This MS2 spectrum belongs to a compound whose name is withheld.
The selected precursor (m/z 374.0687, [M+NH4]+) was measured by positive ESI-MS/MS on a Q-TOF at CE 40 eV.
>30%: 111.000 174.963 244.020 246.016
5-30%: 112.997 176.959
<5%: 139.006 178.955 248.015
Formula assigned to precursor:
C13H17ClN5O4S+
Key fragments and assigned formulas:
244.020 C10H11ClNO2S+; 174.963 C6H4ClO2S+; 111.000 C6H4Cl+
How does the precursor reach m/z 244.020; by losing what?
C3H6N4O2
Molecular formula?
C13H13ClN4O4S
Sum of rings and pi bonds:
9
In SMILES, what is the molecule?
NC(=O)c1noc(C2CCCN2S(=O)(=O)c2cccc(Cl)c2)n1
Compound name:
5-[1-(3-chlorobenzenesulfonyl)pyrrolidin-2-yl]-1,2,4-oxadiazole-3-carboxamide
